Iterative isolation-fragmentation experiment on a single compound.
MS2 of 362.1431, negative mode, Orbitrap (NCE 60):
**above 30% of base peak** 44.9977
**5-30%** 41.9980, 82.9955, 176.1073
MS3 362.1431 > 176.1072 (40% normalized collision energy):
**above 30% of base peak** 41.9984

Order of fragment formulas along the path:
C19H24NO4S- -(C8H10O3S)-> C11H14NO-
- Ion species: [M+HCOO]-
- Deduce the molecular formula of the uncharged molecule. C18H23NO2S
- Give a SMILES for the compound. N(CCC(O)c1cccs1)C(=O)c1ccc(C(C)(C)C)cc1
